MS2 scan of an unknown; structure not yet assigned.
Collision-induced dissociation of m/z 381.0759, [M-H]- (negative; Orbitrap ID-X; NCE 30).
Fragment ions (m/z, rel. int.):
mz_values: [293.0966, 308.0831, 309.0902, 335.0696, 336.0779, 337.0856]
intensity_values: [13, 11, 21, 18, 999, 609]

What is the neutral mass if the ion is [M-H]-? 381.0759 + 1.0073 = 382.0832 Da.
Considering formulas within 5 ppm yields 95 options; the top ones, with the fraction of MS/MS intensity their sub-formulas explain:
C16H18N2O7S -0.8 ppm, 100%
C10H17F3N2O10 -0.9 ppm, 100%
C14H12F2N6O5 -1.4 ppm, 100%
C24H14O5 -2.5 ppm, 100%
Candidate C24H14O5 preferred (-2.5 ppm, RDBE 18); candidates such as C16H18N2O7S achieve the same coverage only with more heteroatom kinds.
Observed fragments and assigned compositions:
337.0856 C23H13O3-, loss of carbon dioxide (CO2)
336.0779 C23H12O3-, loss of CHO2
Candidate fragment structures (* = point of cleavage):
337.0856 *c1cccc2cccc(C3(*)c4ccc(O)cc4Oc4cc(O)ccc43)c12
336.0779 *c1cccc2cccc(C3(*)c4ccc(O)cc4Oc4cc(O)ccc43)c12
Name: Resorcinolnaphthalein; Formula: C24H14O5; SMILES: O=C1OC2(c3ccc(O)cc3Oc3cc(O)ccc32)c2cccc3cccc1c23
Identify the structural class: Benzopyrans / 1-benzopyrans
